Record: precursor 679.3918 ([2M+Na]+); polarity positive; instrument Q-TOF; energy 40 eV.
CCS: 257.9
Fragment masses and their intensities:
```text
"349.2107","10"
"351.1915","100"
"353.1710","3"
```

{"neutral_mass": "328.2012", "formula": "C17H24N6O", "fragments": "351.1915 C17H24N6NaO+"}
